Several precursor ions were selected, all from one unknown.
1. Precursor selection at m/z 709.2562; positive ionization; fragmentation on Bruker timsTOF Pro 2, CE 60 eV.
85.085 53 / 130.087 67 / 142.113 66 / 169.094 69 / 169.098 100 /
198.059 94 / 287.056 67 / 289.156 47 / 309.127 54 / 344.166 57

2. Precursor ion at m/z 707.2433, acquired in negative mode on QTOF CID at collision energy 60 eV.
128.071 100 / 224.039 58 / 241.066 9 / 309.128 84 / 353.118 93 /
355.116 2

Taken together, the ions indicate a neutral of 354.1245 from 709.2562 as [2M+H]+; 354.1253 from 707.2433 as [2M-H]-.
State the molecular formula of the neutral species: C16H22N2O5S
Annotate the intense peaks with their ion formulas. from the [2M-H]- precursor, 241.066 C10H13N2O3S-, 224.039 C10H10NO3S-, 128.071 C6H10NO2-
Please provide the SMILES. CNS(=O)(=O)c1ccc(CCC(=O)N2CCCC(C(=O)O)C2)cc1
